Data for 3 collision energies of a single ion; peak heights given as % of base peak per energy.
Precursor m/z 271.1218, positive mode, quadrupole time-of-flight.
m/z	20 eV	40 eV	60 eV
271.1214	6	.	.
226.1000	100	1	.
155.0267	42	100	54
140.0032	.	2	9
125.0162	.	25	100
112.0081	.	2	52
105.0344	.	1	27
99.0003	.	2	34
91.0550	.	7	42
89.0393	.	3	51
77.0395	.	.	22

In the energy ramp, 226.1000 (C12H17ClNO+) starts as the base peak and 125.0162 (C7H6Cl+) ends as it.
Question: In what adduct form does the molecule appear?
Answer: [M+H]+
Question: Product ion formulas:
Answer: 226.1000 C12H17ClNO+; 155.0267 C8H8ClO+; 125.0162 C7H6Cl+; 112.0081 C6H5Cl+; 105.0344 C7H5O+; 99.0003 C5H4Cl+; 91.0550 C7H7+; 89.0393 C7H5+
Question: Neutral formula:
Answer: C13H19ClN2O2
Question: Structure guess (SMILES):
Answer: CCC(C)(NCc1cc(OC)ccc1Cl)C(N)=O
